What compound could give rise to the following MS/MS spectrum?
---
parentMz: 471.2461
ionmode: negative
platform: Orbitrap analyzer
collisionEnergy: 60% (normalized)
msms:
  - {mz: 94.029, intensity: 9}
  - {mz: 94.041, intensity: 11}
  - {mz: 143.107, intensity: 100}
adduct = [M-H]-
neutral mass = 472.2533
precursor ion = C21H35N4O8-
formula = C21H36N4O8
rdbe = 6
class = Fatty acid esters
smiles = CCCCCCCC(=O)OCC(O)C(OC)C1OC(C(=O)O)=CC(N=C(N)N)C1NC(C)=O
name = Laninamivir octanoate
